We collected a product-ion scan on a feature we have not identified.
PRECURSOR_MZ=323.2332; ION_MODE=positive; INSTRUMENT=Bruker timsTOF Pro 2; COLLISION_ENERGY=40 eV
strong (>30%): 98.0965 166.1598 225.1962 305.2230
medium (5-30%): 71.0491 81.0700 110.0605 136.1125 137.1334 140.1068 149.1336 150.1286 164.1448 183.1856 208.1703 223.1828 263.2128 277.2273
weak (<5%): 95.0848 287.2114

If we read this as [M+H]+, the neutral should be 323.2332 - 1.0073 = 322.2259 Da.
My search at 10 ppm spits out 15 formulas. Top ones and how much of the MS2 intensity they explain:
C18H30N2O3 +0.9 ppm, 99%
C11H27FN8O2 +5.7 ppm, 92%
C14H26N8O +9.2 ppm, 94%
The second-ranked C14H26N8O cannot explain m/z 277.2273, whereas C18H30N2O3 assigns it as C17H29N2O+.
Record: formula C18H30N2O3; mass accuracy +0.9 ppm; RDBE 5; chosen by fragment support.
So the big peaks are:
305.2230 C18H29N2O2+, loss of water (H2O)
277.2273 C17H29N2O+, loss of CH2O2
225.1962 C13H25N2O+, loss of C5H6O2
223.1828 C13H23N2O+, loss of C5H8O2
208.1703 C13H22NO+, loss of C5H9NO2
183.1856 C11H23N2+, loss of C7H8O3
166.1598 C11H20N+, loss of C7H11NO3
137.1334 C10H17+, loss of C8H14N2O3
98.0965 C6H12N+, loss of C12H19NO3
Substructure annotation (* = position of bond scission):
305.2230 *C1(C(=O)N2CCC(C3CCCCCN3C(C)=O)CC2)CCC1
225.1962 *N1CCC(C2CCCCCN2C(C)=O)CC1
223.1828 *N1CCC(C2CCCCCN2C(C)=O)CC1
208.1703 *CCC(CC*)C1CCCCCN1C(C)=O
The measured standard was 1-{2-[1-(1-hydroxycyclobutanecarbonyl)piperidin-4-yl]azepan-1-yl}ethan-1-one (C18H30N2O3), SMILES CC(=O)N1CCCCCC1C1CCN(C(=O)C2(O)CCC2)CC1.
